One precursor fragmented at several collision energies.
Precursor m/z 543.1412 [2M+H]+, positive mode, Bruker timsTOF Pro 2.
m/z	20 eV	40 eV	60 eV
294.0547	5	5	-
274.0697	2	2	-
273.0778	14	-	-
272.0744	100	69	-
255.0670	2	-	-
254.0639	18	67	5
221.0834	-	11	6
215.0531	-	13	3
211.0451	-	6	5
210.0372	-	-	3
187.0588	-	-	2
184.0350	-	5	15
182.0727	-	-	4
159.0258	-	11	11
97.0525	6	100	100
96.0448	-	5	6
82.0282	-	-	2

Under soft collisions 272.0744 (C15H14NO2S+) leads; under hard collisions 97.0525 (C5H7NO+) leads.
1. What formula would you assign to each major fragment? 272.0744 C15H14NO2S+, 254.0639 C15H12NOS+, 97.0525 C5H7NO+
2. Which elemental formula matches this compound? C15H13NO2S
3. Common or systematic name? 5-methyl-2-[(naphthalene-2-sulfinyl)methyl]-1,3-oxazole
4. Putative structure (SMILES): c1ccc2cc(S(=O)Cc3ncc(C)o3)ccc2c1
